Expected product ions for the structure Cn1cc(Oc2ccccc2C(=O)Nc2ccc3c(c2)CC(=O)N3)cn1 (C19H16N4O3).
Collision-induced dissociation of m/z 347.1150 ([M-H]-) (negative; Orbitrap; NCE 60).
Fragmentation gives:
249.0675 7
248.0596 7
221.0728 4
212.0708 6
200.0836 4
198.0677 6
173.0359 100
157.0408 7
148.0406 8
147.0565 16
146.0487 44
145.0408 6
131.0377 5
130.0303 4
119.0616 10
118.0299 35
97.0407 5
93.0345 48
41.9982 28
